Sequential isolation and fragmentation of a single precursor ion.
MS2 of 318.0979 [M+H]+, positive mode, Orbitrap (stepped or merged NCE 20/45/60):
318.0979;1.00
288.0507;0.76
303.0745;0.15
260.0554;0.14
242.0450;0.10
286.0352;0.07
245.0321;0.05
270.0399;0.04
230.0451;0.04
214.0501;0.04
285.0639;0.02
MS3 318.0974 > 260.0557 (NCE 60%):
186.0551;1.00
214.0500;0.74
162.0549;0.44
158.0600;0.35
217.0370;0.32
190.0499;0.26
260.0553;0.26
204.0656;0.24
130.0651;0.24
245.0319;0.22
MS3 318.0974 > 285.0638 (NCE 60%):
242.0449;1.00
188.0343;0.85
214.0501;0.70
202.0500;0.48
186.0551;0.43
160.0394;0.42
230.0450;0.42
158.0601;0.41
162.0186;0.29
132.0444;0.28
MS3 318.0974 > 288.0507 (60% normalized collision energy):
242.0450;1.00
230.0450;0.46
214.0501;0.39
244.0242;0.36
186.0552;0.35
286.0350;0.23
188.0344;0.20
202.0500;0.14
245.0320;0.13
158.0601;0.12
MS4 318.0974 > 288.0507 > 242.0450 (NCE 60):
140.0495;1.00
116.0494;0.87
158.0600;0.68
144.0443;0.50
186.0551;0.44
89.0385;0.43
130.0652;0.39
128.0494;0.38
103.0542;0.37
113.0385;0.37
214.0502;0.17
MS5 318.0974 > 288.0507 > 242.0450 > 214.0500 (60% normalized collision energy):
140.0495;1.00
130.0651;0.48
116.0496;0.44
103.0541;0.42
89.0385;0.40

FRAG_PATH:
C16H16NO6+ -(C3H6O)-> C13H10NO5+
C16H16NO6+ -(CH5O)-> C15H11NO5+
C16H16NO6+ -(C2H6)-> C14H10NO6+ -(CH2O2)-> C13H8NO4+ -(CO)-> C12H8NO3+
1. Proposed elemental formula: C16H15NO6
2. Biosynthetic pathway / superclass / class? Alkaloids; Anthranilic acid alkaloids
3. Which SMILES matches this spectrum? COc1c(O)ccc2c(=O)c3c(O)cc(O)c(OC)c3n(C)c12
4. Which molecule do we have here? buxifoliadine-H
5. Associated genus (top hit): Atalantia
